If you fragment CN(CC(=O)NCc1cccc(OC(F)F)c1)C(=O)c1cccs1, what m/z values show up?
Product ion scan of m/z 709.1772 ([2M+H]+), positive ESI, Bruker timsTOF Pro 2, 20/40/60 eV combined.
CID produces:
110.9899 ... 0.16 C5H3OS+; 154.0327 ... 0.22; 182.0277 ... 1.00
Ion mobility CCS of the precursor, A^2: 245.5
